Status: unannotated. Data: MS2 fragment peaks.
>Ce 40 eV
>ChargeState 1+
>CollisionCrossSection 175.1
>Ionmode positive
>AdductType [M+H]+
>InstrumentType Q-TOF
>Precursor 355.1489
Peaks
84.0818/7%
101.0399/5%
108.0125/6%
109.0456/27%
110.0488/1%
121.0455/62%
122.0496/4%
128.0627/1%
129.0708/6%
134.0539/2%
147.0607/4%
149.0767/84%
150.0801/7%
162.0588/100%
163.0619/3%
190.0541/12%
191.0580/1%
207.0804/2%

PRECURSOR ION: C17H24FN2O3S+
FRAGMENTS: 162.0588 C6H12NO2S+, 149.0767 C10H10F+, 121.0455 C8H6F+
DIAGNOSTIC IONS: 109.0456 = fluorobenzyl; 84.0818 = tetrahydropyridinium (piperidine type)
FORMULA: C17H23FN2O3S
SMILES: CS(=O)(=O)N1CCCC(C(=O)NC2(c3ccc(F)cc3)CCC2)C1
